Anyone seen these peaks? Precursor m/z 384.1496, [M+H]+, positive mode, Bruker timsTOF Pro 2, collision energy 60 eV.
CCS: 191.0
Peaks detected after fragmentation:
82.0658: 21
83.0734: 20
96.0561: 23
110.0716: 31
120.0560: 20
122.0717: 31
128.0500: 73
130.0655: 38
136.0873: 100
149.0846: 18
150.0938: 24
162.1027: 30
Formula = C19H21N5O2S
Smiles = O=S(=O)(c1cnc2ccccc2c1)N1CCCC(c2nncn2C2CC2)C1
Name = 3-{[3-(4-cyclopropyl-4H-1,2,4-triazol-3-yl)piperidin-1-yl]sulfonyl}quinoline
